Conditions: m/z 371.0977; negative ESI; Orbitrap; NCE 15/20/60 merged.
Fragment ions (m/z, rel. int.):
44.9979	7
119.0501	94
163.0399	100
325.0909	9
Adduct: [M+HCOO]-
Neutral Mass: 326.1002
Formula: C15H18O8
Neutral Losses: CH2O2 (formic acid from the adduct) to 325.0909
Np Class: Shikimates and Phenylpropanoids > Phenylpropanoids (C6-C3)
Smiles: O=C(O)C=Cc1ccc(OC2OC(CO)C(O)C(O)C2O)cc1
Name: 4-O-beta-D-glucosyl-4-coumaric acid
Reported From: Ribes rubrum, Ribes nigrum, Picea abies, Onobrychis viciifolia, among others
